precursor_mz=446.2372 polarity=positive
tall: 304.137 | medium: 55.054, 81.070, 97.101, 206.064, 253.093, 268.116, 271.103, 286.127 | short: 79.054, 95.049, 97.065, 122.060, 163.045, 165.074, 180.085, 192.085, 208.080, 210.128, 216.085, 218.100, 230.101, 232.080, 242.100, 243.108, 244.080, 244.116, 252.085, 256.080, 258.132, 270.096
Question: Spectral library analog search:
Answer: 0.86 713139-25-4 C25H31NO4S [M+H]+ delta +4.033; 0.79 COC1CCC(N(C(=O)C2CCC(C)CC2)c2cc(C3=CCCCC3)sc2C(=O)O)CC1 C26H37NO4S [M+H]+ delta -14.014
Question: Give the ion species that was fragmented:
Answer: [M+H]+
Question: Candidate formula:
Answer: C25H35NO4S
Question: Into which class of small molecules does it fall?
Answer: Organoheterocyclic compounds > Thiophenes > Thiophene carboxylic acids and derivatives
Question: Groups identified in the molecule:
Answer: carboxylic acid; amide; alcohol; thiophene; alkyne
Question: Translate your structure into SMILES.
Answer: CC1CCC(C(=O)N(c2cc(C#CC(C)(C)C)sc2C(=O)O)C2CCC(O)CC2)CC1
Question: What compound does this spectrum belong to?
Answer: Lomibuvir
Question: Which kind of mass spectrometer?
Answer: Orbitrap ID-X
Question: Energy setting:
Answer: merged NCE 15/20/60
